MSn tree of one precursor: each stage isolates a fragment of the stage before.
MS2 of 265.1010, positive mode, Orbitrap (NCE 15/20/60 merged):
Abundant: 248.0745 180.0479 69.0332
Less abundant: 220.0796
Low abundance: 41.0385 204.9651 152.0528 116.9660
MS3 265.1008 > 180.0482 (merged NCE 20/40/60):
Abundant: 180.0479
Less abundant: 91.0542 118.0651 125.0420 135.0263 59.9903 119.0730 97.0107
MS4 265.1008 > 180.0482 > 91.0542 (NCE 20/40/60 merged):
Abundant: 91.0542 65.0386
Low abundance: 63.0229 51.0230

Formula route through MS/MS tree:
C13H17N2O2S+ -(C4H7NO)-> C9H10NOS+
Which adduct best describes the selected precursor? [M+H]+
Which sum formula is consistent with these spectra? C13H16N2O2S
Suggested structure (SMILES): NC(=O)c1c(NC(=O)C2CC2)sc2c1CCCC2
